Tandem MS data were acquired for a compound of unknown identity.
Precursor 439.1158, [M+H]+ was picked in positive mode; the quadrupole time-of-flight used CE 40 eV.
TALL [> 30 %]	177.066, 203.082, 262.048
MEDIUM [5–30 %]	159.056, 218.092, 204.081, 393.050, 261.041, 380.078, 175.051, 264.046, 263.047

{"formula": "C20H18ClF3N4O2", "smiles": "Cc1cc(C(=O)N2CCN(c3ccc(C(F)(F)F)cc3Cl)CC2)c2c(C)noc2n1"}
